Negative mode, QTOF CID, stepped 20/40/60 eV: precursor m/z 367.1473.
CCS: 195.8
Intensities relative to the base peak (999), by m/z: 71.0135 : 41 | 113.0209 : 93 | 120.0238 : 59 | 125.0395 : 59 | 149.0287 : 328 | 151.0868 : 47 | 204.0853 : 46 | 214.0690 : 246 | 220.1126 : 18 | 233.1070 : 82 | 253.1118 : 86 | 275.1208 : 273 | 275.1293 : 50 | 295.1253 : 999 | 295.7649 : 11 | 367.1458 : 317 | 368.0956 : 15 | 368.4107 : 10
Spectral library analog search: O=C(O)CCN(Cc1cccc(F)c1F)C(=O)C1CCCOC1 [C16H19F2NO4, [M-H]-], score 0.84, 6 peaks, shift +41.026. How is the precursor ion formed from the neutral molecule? [M-H]-. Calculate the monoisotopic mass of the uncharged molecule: 368.1548. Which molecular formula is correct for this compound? C18H22F2N2O4. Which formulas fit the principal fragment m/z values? 214.0690 C10H10F2NO2-; 151.0868 C8H11N2O-; 149.0287 C8H4FNO-; 120.0238 C7H3FN-; 113.0209 C6H3F2-; 71.0135 C3H3O2-. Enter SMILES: c1(F)cccc(CN(CCC(=O)O)C(=O)C2CCN(C(C)=O)CC2)c1F.
